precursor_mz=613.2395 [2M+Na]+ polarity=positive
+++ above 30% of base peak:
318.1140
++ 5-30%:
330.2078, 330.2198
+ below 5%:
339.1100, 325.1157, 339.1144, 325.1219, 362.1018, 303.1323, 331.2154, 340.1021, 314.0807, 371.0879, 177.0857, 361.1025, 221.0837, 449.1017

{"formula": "C13H15F2N5O", "fragments": "318.1140 C13H15F2N5NaO+", "smiles": "Cn1nnc2c(C(=O)N3CCCCC3C(F)F)ccnc21", "instrument": "Bruker timsTOF Pro 2", "collision_energy": "20 eV", "ccs": "236.5"}
